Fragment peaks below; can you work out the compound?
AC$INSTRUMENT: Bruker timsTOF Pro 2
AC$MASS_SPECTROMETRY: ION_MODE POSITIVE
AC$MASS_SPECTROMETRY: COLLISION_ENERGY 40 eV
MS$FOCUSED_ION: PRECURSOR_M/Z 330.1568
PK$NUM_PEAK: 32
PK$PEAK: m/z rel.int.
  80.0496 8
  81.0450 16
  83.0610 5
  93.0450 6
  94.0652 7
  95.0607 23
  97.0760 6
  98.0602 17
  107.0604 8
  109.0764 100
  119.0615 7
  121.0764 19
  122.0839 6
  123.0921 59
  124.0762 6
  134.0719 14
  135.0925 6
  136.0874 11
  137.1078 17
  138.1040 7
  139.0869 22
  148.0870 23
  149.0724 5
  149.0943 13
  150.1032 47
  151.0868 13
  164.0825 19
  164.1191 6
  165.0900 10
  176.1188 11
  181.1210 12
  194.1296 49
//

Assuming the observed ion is [M+H]+, M is 330.1568 - 1.0073 = 329.1495 Da.
Considering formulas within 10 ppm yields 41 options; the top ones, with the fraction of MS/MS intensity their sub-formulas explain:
C13H20FN5O4 -1.2 ppm, 100%
C16H19N5O3 +2.2 ppm, 100%
C14H24N3O4P -2.8 ppm, 100%
C15H24ClN3O3 -3.3 ppm, 100%
C11H20ClN9O +4.8 ppm, 100%
Candidate C16H19N5O3 preferred (+2.2 ppm, RDBE 10); candidates such as C13H20FN5O4 achieve the same coverage only with more heteroatom kinds.
Fragments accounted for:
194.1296 C10H16N3O+, loss of C6H4N2O2
150.1032 C8H12N3+, loss of C8H8N2O3
148.0870 C8H10N3+, loss of C8H10N2O3
139.0869 C7H11N2O+, loss of C9H9N3O2
123.0921 C7H11N2+, loss of C9H9N3O3
109.0764 C6H9N2+, loss of C10H11N3O3
95.0607 C5H7N2+, loss of C11H13N3O3
Spectrum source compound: CCn1cc(C2CN(Cc3nc(-c4ccoc4)no3)CCO2)cn1, C16H19N5O3.
